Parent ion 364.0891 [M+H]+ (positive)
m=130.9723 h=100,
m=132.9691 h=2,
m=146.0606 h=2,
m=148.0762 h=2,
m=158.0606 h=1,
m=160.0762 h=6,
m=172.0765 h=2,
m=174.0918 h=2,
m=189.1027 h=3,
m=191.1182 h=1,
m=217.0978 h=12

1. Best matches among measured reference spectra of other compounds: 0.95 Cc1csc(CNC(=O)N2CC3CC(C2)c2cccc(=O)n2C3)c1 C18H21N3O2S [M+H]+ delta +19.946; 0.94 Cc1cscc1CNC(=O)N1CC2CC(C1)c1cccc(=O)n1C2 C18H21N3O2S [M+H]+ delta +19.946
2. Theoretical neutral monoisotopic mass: 363.0808
3. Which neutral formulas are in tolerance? C17H18ClN3O2S (+2.7 ppm), C14H13F4N3O4 (-6.6 ppm), C14H18FNO7S (+8.3 ppm); 116 CHNOPSFCl formulas within 10 ppm
4. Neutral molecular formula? C17H18ClN3O2S
5. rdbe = 10
6. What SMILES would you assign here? O=C(NCc1ccc(Cl)s1)N1CC2CC(C1)c1cccc(=O)n1C2
7. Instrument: Bruker timsTOF Pro 2
8. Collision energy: 40 eV
9. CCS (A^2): 169.5
